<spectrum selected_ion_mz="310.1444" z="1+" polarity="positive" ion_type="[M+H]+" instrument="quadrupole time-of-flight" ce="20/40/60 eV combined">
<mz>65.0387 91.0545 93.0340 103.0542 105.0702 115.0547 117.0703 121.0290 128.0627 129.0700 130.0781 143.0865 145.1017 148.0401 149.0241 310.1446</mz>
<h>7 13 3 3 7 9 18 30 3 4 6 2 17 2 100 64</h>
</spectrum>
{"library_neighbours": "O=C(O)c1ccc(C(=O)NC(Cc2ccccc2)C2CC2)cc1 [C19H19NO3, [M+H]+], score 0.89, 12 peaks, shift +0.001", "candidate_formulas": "C10H21FN5O3P (+1.7 ppm), C19H19NO3 (+2.0 ppm), C17H21F2NS (+2.7 ppm), C14H20ClN5O (+4.8 ppm), C13H24ClNO5 (+9.1 ppm); 32 CHNOPSFCl formulas within 10 ppm", "formula": "C19H19NO3", "precursor_ion": "C19H20NO3+", "smiles": "CCC1c2ccccc2CCN1C(=O)c1cccc(C(=O)O)c1"}
